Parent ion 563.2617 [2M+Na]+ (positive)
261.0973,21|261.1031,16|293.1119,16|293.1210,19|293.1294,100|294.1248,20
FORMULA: C16H18N2O2
INSTRUMENT: Bruker timsTOF Pro 2
COLLISION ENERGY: 60 eV
CCS: 245.1
